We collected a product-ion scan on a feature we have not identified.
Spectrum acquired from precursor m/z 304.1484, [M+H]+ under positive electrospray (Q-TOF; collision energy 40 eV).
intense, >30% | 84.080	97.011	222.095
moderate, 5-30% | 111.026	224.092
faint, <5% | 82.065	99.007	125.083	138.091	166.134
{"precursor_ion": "C16H22N3OS+", "fragments": "222.095 C12H16NOS+; 125.083 C7H11NO+; 111.026 C6H7S+; 97.011 C5H5S+; 84.080 C5H10N+", "formula": "C16H21N3OS", "smiles": "Cc1cnn(CC2CCCN2C(=O)CCc2ccsc2)c1", "name": "1-{2-[(4-methyl-1H-pyrazol-1-yl)methyl]pyrrolidin-1-yl}-3-(thiophen-3-yl)propan-1-one"}
